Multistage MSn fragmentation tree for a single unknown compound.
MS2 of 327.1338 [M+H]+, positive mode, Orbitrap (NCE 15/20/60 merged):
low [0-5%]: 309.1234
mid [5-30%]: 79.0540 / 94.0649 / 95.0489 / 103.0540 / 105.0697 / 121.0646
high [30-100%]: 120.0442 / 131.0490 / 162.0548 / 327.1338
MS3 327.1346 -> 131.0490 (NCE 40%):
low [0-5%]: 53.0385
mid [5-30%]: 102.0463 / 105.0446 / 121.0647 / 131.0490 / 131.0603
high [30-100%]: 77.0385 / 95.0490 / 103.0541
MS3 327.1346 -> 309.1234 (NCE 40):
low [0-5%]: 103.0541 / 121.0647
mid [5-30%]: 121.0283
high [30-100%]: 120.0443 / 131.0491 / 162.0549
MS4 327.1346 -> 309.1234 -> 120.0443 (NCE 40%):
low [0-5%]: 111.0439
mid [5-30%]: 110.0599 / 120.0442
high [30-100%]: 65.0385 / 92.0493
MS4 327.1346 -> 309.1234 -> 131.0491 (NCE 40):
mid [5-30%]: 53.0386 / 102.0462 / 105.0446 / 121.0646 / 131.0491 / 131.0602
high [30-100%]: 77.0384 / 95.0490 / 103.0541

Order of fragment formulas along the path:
C18H19N2O4+ -(C9H12N2O3)-> C9H7O+
C18H19N2O4+ -(H2O)-> C18H17N2O3+ -(C11H11NO2)-> C7H6NO+
C18H19N2O4+ -(H2O)-> C18H17N2O3+ -(C9H10N2O2)-> C9H7O+
Molecular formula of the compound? C18H18N2O4
Write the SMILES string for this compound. c1(C(=O)NCCc2ccc(C(=O)O)cc2)ccc(NC(C)=O)cc1
